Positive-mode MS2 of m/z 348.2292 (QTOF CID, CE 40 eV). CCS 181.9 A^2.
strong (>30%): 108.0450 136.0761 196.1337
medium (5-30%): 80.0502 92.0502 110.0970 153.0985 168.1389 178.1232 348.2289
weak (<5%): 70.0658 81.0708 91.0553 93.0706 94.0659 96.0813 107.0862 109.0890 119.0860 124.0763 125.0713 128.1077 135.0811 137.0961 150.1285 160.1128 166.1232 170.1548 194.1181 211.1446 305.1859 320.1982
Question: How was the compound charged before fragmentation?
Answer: [M+H]+
Question: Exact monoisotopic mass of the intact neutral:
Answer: 347.2209
Question: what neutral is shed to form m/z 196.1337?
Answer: C8H12N2O
Question: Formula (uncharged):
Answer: C19H29N3O3
Question: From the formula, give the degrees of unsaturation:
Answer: 7
Question: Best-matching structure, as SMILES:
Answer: C1CN(C)CCC1C1OCCC1C(=O)NCc1cccnc1OCC
Question: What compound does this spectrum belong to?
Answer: (2R,3S)-N-[(2-ethoxypyridin-3-yl)methyl]-2-(1-methylpiperidin-4-yl)oxolane-3-carboxamide
